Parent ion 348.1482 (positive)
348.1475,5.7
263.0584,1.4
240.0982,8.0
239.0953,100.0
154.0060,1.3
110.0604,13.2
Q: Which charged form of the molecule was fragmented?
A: [M+H]+
Q: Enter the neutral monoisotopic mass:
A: 347.1401
Q: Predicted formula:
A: C18H22ClN3O2
Q: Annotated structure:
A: Cc1nc(CNc2ccc(C(=O)N3CCCCC3)c(Cl)c2)oc1C
Q: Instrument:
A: Bruker timsTOF Pro 2
Q: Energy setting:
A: 20 eV
Q: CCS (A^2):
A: 189.1
